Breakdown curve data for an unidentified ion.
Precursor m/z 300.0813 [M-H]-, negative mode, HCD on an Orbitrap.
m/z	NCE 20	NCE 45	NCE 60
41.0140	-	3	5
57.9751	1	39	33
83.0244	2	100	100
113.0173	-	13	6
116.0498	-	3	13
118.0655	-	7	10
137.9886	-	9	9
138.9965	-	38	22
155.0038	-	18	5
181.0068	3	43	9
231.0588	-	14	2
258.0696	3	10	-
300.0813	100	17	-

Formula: C15H15N3O2S
Smiles: CC(=O)Nc1nc(CC(=O)N2CCc3ccccc32)cs1
